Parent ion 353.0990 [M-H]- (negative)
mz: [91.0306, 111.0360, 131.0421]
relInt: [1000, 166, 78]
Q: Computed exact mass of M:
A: 354.1059
Q: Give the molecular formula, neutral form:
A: C16H17ClF2N4O
Q: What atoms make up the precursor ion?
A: C16H16ClF2N4O-
Q: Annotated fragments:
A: 131.0421 C5H5F2N2-, 111.0360 C5H4FN2-, 91.0306 C5H3N2-
Q: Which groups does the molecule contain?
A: amide, aniline nitrogen, benzene ring, pyrrolidine, pyrazole, aryl chloride
Q: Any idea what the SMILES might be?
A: Cn1cc(C(=O)NC2CCN(c3ccc(Cl)cc3)C2)c(C(F)F)n1
Q: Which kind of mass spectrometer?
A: Bruker timsTOF Pro 2
Q: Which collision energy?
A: 60 eV
Q: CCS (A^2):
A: 187.8
